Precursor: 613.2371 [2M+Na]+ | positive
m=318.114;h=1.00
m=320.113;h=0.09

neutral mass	295.1242
formula	C15H21NO3S
fragments	318.114 C15H21NNaO3S+
smiles	CC(C(=O)N(c1ccccc1)C1CCCC1)S(C)(=O)=O
instrument	Bruker timsTOF Pro 2
collision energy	20/40/60 eV combined
ccs	246.1
